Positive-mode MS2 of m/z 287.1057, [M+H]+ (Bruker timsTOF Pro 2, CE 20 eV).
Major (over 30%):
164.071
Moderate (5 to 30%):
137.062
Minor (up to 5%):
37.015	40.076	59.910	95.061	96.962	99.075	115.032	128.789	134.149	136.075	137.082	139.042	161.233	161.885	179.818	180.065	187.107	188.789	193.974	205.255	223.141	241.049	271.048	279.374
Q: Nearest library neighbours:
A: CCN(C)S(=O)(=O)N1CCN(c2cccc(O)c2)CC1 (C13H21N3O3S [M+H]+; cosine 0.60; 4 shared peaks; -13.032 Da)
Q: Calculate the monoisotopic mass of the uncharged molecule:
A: 286.0987
Q: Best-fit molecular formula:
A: C12H18N2O4S
Q: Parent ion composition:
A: C12H19N2O4S+
Q: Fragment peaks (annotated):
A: 164.071 C9H10NO2+
Q: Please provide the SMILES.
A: CCN(C)S(=O)(=O)N1CCOc2ccc(OC)cc21
Q: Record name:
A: N-ethyl-6-methoxy-N-methyl-3,4-dihydro-2H-1,4-benzoxazine-4-sulfonamide
